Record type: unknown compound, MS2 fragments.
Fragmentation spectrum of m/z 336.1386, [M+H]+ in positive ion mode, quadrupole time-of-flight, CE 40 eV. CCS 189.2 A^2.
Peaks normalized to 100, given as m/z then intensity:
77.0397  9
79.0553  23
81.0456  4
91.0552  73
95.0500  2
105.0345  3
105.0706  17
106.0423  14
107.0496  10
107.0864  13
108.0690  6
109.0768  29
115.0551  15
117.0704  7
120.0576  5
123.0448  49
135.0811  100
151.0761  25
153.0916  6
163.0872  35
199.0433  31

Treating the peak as [M+H]+ leaves a neutral of 336.1386 - 1.0073 = 335.1313 Da.
Accurate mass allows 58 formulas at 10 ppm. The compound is C16H21N3O3S (+2.9 ppm, 8 rings plus double bonds).
Peak-by-peak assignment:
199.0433 C9H11O3S+, loss of C7H11N3
135.0811 C9H11O+, loss of C7H11N3O2S
109.0768 C6H9N2+, loss of C10H13NO3S
91.0552 C7H7+, loss of C9H15N3O3S
79.0553 C6H7+, loss of C10H15N3O3S
Here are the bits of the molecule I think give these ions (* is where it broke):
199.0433 *S(=O)(=O)c1ccc(OCC)c(C)c1
135.0811 *c1ccc(OCC)c(C)c1
91.0552 *c1ccc(*)c(C)c1
Which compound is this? 5-(4-ethoxy-3-methylbenzenesulfonyl)-7-methyl-2H,4H,5H,6H,7H-pyrazolo[4,3-c]pyridine, C16H21N3O3S, SMILES CCOc1ccc(S(=O)(=O)N2Cc3c[nH]nc3C(C)C2)cc1C.
